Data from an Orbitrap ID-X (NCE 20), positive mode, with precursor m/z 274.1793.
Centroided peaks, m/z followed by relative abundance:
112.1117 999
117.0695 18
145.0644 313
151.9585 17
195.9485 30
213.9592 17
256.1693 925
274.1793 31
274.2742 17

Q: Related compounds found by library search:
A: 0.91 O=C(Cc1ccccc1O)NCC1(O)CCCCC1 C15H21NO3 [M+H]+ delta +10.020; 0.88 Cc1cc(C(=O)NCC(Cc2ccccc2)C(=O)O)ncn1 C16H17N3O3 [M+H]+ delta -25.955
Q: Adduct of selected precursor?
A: [M+H]+
Q: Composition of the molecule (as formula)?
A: C17H23NO2
Q: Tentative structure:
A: CC(C)(O)C1CCCN1C(=O)C1CC1c1ccccc1
